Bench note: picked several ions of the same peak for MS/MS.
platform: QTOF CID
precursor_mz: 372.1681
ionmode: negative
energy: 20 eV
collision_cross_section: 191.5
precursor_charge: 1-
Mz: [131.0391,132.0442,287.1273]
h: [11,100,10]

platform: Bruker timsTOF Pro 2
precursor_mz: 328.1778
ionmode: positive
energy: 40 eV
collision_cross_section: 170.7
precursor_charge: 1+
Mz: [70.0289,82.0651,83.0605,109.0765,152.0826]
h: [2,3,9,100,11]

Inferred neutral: 327.1699 from 372.1681 as [M+HCOO]-, 327.1705 from 328.1778 as [M+H]+
Which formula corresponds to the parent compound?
C17H21N5O2
Which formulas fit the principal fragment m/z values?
from the [M+H]+ precursor, 152.0826 C7H10N3O+, 109.0765 C6H9N2+, 83.0605 C4H7N2+
What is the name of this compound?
1-{2-[4-(cyanomethyl)phenoxy]ethyl}-3-[1-(1-methyl-1H-pyrazol-4-yl)ethyl]urea
Structure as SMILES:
C(C#N)c1ccc(OCCNC(=O)NC(C)c2cnn(C)c2)cc1
